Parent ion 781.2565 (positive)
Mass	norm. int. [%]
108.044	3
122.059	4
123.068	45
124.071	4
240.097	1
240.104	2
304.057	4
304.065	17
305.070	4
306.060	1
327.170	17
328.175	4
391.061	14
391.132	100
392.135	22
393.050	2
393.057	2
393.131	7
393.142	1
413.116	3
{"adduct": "[2M+H]+", "formula": "C19H22N2O5S", "precursor_ion": "C38H45N4O10S2+", "fragments": "391.132 C19H23N2O5S+, 122.059 C7H8NO+, 108.044 C6H6NO+", "smiles": "COc1ccc(NS(=O)(=O)c2cc(C(=O)N3CCOCC3)ccc2C)cc1", "instrument": "Bruker timsTOF Pro 2", "collision_energy": "stepped 20/40/60 eV", "ccs": "259.7"}
